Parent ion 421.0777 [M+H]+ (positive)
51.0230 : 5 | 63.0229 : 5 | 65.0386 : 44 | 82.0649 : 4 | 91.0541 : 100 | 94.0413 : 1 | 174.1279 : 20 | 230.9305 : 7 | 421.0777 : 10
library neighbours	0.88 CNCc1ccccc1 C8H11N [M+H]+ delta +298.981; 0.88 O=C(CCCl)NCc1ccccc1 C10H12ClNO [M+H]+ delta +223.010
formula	C19H21IN2O
diagnostic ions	91.0541 = benzyl/tropylium
class	Benzylpiperidines
groups	amide, tertiary amine, benzene ring, piperidine
smiles	O=C(NC1CCN(Cc2ccccc2)CC1)c1ccc(I)cc1
name	4-IBP
instrument	Orbitrap ID-X, MSn scans merged into one pseudo-MS2
collision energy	stepped or merged NCE 20/40/45/60
